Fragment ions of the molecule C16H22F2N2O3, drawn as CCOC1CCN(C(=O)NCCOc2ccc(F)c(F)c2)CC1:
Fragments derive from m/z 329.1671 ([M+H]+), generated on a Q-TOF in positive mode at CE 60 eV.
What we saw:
m/z 82.029, intensità 4;
m/z 82.067, intensità 9 "C5H8N+";
m/z 84.082, intensità 100 "C5H10N+";
m/z 99.056, intensità 21 "C4H7N2O+";
m/z 109.046, intensità 12;
m/z 110.061, intensità 4;
m/z 113.021, intensità 4 "C6H3F2+";
m/z 127.037, intensità 22 "C7H5F2+"
